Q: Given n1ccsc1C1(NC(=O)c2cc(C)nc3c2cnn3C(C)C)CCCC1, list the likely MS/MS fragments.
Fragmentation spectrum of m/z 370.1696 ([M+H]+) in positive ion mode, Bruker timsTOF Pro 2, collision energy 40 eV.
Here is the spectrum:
tall: 152.054 / 177.078 | medium: 86.007 / 215.130 / 243.125 / 257.177 / 285.172 | short: 124.022 / 174.103 / 202.098 / 219.125 / 328.123
Ion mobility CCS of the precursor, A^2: 194.8
